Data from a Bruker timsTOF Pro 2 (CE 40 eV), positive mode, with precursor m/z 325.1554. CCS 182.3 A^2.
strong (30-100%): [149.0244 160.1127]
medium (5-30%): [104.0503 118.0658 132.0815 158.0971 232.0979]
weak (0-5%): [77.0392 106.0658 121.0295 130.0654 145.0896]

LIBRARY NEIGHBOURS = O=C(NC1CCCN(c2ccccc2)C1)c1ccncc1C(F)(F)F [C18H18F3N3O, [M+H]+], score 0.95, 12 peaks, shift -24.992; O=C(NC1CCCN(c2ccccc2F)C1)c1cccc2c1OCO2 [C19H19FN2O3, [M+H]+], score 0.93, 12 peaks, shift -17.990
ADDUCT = [M+H]+
NEUTRAL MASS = 324.1474
FORMULA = C19H20N2O3
FRAGMENTS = 160.1127 C11H14N+, 149.0244 C8H5O3+, 132.0815 C9H10N+
DIAGNOSTIC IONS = 77.0392 = phenyl
NAME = N-(1-phenylpiperidin-3-yl)-1,3-dioxaindane-4-carboxamide
SMILES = O=C(NC1CCCN(c2ccccc2)C1)c1cccc2c1OCO2
